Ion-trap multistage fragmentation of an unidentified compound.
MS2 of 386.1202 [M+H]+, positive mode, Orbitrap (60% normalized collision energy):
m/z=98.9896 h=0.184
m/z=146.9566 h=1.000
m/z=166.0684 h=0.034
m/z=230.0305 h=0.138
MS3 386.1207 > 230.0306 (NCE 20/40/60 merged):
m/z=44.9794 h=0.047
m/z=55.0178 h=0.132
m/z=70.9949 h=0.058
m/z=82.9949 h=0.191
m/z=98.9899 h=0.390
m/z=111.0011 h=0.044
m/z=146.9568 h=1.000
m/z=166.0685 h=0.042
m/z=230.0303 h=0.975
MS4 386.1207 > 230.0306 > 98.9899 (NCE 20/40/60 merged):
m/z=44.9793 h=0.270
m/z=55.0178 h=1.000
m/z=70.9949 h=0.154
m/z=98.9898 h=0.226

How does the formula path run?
C16H24N3O4S2+ -(C7H12N2O2)-> C9H12NO2S2+
{"formula": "C16H23N3O4S2", "smiles": "CC1(C)C(=O)NCCN1C(=O)C1CCCCN1S(=O)(=O)c1cccs1"}
